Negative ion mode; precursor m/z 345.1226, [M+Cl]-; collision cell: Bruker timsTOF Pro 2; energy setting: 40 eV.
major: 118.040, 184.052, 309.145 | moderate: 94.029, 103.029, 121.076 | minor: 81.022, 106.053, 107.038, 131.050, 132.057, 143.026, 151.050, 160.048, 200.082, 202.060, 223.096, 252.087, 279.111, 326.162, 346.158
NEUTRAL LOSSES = ClH (hydrogen chloride) to 309.145
FORMULA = C16H18N6O
SMILES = CN1C(=O)CC(CNc2ccc(C#N)nc2)C1c1nccn1C
